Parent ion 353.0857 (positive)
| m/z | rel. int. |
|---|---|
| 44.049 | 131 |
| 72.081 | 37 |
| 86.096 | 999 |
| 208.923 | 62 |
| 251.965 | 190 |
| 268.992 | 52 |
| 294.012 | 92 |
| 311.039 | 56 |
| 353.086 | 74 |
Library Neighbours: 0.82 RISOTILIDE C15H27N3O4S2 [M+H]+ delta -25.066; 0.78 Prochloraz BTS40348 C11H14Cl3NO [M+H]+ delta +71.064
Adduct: [M+H]+
Candidate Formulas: C14H22Cl2N2O2S (+1.5 ppm), C11H10F2N10S (+1.6 ppm), C10H20ClF3N4S2 (+4.0 ppm), C12H12N6O7 (+4.8 ppm), C14H16ClF3N2O3 (-4.9 ppm); 65 CHNOPSFCl formulas within 5 ppm
Formula: C14H22Cl2N2O2S
Fragments: 311.039 C11H17Cl2N2O2S+; 294.012 C11H14Cl2NO2S+; 268.992 C8H11Cl2N2O2S+; 251.965 C8H8Cl2NO2S+; 208.923 C6H3Cl2O2S+; 86.096 C5H12N+; 72.081 C4H10N+; 44.049 C2H6N+
Smiles: CC(C)NCCN(C(C)C)S(=O)(=O)c1ccc(Cl)cc1Cl
Instrument: Orbitrap ID-X
Collision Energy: NCE 30%
